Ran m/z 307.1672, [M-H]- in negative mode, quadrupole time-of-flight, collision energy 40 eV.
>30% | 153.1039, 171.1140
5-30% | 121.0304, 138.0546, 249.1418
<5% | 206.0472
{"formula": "C16H24N2O4", "precursor_ion": "C16H23N2O4-", "smiles": "COCC1(CNC(=O)NCc2ccc(O)c(OC)c2)CCC1"}
